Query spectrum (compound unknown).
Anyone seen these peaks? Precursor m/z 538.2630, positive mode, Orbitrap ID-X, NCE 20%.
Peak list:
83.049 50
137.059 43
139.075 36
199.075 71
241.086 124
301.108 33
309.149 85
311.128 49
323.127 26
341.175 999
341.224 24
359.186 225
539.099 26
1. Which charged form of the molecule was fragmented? [M+NH4]+
2. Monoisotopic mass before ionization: 520.2308
3. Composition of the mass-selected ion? C27H40NO10+
4. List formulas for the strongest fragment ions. 359.186 C21H27O5+, 341.175 C21H25O4+, 311.128 C19H19O4+, 309.149 C20H21O3+, 83.049 C5H7O+
5. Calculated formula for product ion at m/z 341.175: C21H25O4+
6. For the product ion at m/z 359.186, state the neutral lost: C6H13NO5
7. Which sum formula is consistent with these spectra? C27H36O10
8. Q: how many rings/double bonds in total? 10
9. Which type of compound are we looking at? Phenylpropanoids and polyketides > Diarylheptanoids > Cyclic diarylheptanoids
10. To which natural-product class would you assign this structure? Shikimates and Phenylpropanoids; Diarylheptanoids; Biaryl type diarylheptanoids
11. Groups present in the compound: phenol, alcohol, methoxy, glycoside, benzene ring
12. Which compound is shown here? Myricanol-15-glucoside
13. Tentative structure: COc1c2cc(c(OC3OC(CO)C(O)C(O)C3O)c1OC)CCCCC(O)CCc1ccc(O)c-2c1
14. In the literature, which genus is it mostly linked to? Morella
